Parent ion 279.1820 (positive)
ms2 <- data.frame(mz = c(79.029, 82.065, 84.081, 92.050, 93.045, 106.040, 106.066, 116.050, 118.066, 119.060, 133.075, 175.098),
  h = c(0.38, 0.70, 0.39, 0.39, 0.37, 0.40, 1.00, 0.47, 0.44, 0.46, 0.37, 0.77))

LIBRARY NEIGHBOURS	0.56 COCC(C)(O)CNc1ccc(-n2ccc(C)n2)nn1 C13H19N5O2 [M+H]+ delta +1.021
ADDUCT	[M+H]+
CANDIDATE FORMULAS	C14H22N4O2 (+1.6 ppm), C11H23FN4O3 (-2.5 ppm), C12H27N2O3P (-4.3 ppm), C13H27ClN2O2 (-5.0 ppm), C13H26O6 (+6.4 ppm); 7 CHNOPSFCl formulas within 10 ppm
FORMULA	C14H22N4O2
FRAGMENTS	175.098 C9H11N4+; 119.060 C7H7N2+; 82.065 C5H8N+
SMILES	N(C)(C)C1(C)CCN(c2ccnc(C(=O)OCC)n2)C1
INSTRUMENT	Bruker timsTOF Pro 2
COLLISION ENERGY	60 eV
CCS	167.5
